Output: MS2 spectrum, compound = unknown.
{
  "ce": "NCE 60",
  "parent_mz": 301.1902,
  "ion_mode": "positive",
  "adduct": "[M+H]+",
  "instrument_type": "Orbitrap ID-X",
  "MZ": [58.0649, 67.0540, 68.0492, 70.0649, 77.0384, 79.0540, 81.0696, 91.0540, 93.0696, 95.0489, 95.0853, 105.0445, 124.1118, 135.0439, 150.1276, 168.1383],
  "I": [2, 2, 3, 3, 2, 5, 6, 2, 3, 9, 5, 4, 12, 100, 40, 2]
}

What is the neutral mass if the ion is [M+H]+? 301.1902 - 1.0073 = 300.1829 Da.
Within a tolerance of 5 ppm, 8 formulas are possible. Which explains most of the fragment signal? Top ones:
C13H25ClN6 0.0 ppm, 42%
C11H21FN8O +2.3 ppm, 49%
C18H24N2O2 -2.8 ppm, 100%
m/z 135.0439 cannot arise from C11H21FN8O, but from C18H24N2O2 it is readily C8H7O2+.
Result: C18H24N2O2 explains the most MS/MS signal at -2.8 ppm, RDBE 8.
Fragment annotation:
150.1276 C10H16N+, loss of C8H9NO2
135.0439 C8H7O2+, loss of C10H18N2; methylenedioxybenzyl or methoxybenzoyl
124.1118 C8H14N+, loss of C10H11NO2
95.0853 C7H11+, loss of C11H14N2O2
95.0489 C6H7O+, loss of C12H18N2O
81.0696 C6H9+, loss of C12H16N2O2
79.0540 C6H7+, loss of C12H18N2O2
Fragment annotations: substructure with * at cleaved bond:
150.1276 *CC(C*)N1CC2CCCC2C1
135.0439 *C(=O)c1ccccc1OC
124.1118 *C(*)N1CC2CCCC2C1
95.0853 *CC1CCCC1C*
Formula C18H24N2O2 - structure COc1ccccc1C(=O)N1CC(N2CC3CCCC3C2)C1.
WARNING: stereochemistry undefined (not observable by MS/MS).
